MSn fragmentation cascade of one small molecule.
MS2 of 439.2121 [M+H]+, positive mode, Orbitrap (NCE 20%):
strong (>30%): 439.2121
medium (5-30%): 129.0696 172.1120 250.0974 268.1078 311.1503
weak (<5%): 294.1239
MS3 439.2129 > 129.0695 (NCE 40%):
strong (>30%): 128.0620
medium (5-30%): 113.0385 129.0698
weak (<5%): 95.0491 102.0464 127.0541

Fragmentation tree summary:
C27H27N4O2+ -(C17H18N4O2)-> C10H9+
{"formula": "C27H26N4O2", "smiles": "Cc1nn(C)c2nc(-c3ccccc3)cc(C(=O)N3CCOC4(CCc5ccccc54)C3)c12"}
